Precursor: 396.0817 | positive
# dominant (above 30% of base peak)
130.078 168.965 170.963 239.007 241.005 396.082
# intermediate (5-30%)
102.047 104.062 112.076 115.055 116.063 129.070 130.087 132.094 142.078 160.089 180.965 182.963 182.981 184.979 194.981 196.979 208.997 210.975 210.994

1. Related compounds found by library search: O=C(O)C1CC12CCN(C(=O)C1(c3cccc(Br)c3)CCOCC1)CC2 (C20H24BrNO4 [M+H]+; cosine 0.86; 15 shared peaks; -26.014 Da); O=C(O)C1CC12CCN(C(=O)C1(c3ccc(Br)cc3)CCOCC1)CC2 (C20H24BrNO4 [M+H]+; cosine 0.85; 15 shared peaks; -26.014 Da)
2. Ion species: [M+H]+
3. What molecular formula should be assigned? C18H22BrNO4
4. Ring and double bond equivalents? 8
5. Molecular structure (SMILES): O=C(O)C1CCN(C(=O)C2(c3ccc(Br)cc3)CCOCC2)CC1
6. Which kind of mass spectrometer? Bruker timsTOF Pro 2
7. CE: 20/40/60 eV combined
8. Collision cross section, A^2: 180.8
